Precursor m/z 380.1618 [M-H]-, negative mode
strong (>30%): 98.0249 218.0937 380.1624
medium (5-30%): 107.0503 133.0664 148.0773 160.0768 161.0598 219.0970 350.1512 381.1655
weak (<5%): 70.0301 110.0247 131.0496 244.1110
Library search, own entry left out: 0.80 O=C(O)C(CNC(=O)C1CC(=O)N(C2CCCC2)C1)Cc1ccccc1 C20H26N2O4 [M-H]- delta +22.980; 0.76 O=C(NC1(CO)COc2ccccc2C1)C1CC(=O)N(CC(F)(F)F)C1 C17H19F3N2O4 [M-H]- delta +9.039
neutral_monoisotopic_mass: 381.1689
Based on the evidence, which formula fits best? C21H23N3O4
Formula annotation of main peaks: 218.0937 C11H12N3O2-, 107.0503 C7H7O-, 98.0249 C4H4NO2-
Write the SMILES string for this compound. O=C(NC1(CO)COc2ccccc2C1)C1CC(=O)N(Cc2ccccn2)C1
Instrument: Bruker timsTOF Pro 2
Collision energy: stepped 20/40/60 eV
Collision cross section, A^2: 192.9
